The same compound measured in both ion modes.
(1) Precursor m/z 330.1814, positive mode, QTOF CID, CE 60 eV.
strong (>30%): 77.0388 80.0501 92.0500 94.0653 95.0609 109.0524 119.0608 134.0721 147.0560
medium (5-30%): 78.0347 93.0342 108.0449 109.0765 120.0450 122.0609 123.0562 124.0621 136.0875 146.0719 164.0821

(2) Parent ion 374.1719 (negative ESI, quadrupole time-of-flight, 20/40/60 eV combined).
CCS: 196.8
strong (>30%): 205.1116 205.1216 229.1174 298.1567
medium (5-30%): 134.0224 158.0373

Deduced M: 329.1741 from 330.1814 as [M+H]+; 329.1737 from 374.1719 as [M+HCOO]-.
Neutral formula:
C18H23N3O3
Product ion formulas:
from the [M+HCOO]- precursor, 298.1567 C17H20N3O2-; 205.1216 C13H17O2-; 205.1116 C12H15NO2-; 158.0373 C8H4N3O-
Assigned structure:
CC(C)(C)CC(=O)Nc1ccc(OCc2noc(C3CC3)n2)cc1
Substance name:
N-{4-[(5-cyclopropyl-1,2,4-oxadiazol-3-yl)methoxy]phenyl}-3,3-dimethylbutanamide
